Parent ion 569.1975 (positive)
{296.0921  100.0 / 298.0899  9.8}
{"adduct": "[2M+Na]+", "formula": "C12H19NO4S", "instrument": "Bruker timsTOF Pro 2", "collision_energy": "40 eV", "ccs": "238.9"}
